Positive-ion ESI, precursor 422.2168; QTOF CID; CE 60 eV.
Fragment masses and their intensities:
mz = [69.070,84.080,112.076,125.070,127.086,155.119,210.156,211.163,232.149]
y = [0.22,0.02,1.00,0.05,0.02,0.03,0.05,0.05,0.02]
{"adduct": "[M+Na]+", "formula": "C21H29N5O3", "smiles": "COc1cc(-c2noc(CN3CCN(C(=O)N4CCCCC4)CC3)n2)ccc1C"}
